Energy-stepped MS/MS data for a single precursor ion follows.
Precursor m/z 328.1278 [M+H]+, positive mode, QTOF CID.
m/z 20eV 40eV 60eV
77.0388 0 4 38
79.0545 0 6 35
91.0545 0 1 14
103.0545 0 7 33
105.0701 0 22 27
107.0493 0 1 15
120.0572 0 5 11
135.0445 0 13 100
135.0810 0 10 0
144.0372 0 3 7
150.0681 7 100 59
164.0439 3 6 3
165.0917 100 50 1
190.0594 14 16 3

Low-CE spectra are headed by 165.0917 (C10H13O2+); high-CE spectra are headed by 135.0445 (C8H7O2+).
1. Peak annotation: 190.0594 C7H7F3N3+; 165.0917 C10H13O2+; 135.0445 C8H7O2+; 107.0493 C7H7O+; 105.0701 C8H9+; 103.0545 C8H7+; 91.0545 C7H7+; 79.0545 C6H7+
2. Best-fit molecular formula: C15H16F3N3O2
3. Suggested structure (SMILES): COc1ccc(OC)c(C(C)Nc2nccc(C(F)(F)F)n2)c1
